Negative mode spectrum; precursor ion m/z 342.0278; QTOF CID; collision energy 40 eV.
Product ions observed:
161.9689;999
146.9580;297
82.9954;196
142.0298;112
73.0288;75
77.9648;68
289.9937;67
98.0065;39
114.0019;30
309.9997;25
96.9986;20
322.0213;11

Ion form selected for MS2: [M-H]-
How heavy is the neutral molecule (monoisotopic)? 343.0348
Which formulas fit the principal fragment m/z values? 161.9689 C4H4NO2S2-, 146.9580 C4H3O2S2-, 142.0298 C9H4NO-, 82.9954 C4H3S-, 77.9648 NO2S-, 73.0288 C3H5O2-
Composition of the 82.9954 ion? C4H3S-
From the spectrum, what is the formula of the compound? C14H14FNO4S2
How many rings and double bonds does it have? 8
SMILES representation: COC(=O)CC(NS(=O)(=O)c1ccsc1)c1ccc(F)cc1
